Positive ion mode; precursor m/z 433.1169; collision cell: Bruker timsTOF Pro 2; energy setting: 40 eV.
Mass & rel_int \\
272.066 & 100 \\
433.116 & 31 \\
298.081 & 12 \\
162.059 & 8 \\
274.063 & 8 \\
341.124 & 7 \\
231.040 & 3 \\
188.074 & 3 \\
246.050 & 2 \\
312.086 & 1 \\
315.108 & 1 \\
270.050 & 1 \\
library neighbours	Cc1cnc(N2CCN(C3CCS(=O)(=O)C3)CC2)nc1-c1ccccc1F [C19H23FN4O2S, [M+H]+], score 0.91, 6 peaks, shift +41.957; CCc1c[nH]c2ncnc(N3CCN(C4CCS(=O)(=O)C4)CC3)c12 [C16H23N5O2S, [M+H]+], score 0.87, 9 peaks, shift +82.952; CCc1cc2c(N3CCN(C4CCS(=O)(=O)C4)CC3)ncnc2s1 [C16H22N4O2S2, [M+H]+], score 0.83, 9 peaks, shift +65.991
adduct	[M+H]+
neutral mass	432.1090
formula	C20H21FN4O2S2
fragments	341.124 C18H18FN4S+; 298.081 C16H13FN3S+; 272.066 C14H11FN3S+; 162.059 C6H12NO2S+
smiles	O=S1(=O)CCC(N2CCN(c3ncnc4scc(-c5ccc(F)cc5)c34)CC2)C1
name	3-{4-[5-(4-fluorophenyl)thieno[2,3-d]pyrimidin-4-yl]piperazin-1-yl}-1lambda6-thiolane-1,1-dione
